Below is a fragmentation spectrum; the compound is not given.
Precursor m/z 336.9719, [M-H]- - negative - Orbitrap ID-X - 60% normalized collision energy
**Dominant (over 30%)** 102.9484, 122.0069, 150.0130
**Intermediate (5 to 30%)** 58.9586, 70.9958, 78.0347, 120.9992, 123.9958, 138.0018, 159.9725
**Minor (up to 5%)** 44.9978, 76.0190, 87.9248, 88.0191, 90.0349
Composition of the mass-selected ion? C13H7Cl2N4OS-. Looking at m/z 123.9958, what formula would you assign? C6H3ClN-. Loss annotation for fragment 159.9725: C7H3N3OS. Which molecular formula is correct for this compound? C13H8Cl2N4OS. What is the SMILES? O=C(Nc1ccc(Cl)c(Cl)c1)Nc1ccc2nnsc2c1. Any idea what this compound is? BTdCPU.
